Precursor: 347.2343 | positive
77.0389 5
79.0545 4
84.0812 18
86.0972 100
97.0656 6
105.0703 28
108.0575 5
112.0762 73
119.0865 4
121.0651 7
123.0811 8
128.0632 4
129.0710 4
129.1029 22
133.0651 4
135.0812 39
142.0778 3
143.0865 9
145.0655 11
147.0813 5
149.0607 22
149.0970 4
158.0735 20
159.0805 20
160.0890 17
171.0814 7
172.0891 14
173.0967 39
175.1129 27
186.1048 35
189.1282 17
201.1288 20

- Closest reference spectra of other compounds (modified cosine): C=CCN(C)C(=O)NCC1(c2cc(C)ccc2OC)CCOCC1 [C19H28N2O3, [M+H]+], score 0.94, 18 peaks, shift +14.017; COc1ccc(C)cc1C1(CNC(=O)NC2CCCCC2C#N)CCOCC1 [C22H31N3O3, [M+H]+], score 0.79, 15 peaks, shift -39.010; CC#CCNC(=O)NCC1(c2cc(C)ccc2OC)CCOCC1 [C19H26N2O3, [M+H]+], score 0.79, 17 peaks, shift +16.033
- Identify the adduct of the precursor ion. [M+H]+
- What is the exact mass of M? 346.2256
- What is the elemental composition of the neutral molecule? C20H30N2O3
- Interpreted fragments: 173.0967 C12H13O+, 112.0762 C6H10NO+, 86.0972 C5H12N+
- If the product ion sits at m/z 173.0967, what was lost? C8H18N2O2
- Putative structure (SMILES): C=C(C)CN(C)C(=O)NCC1(c2cc(C)ccc2OC)CCOCC1
- Which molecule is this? 1-{[4-(2-methoxy-5-methylphenyl)oxan-4-yl]methyl}-3-methyl-3-(2-methylprop-2-en-1-yl)urea
- Instrument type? Bruker timsTOF Pro 2
- Collision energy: 40 eV
